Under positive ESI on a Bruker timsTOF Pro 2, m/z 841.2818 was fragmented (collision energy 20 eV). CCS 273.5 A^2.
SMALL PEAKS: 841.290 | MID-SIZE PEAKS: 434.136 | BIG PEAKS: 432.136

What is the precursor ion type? [2M+Na]+. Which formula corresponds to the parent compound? C22H23N3O3S.
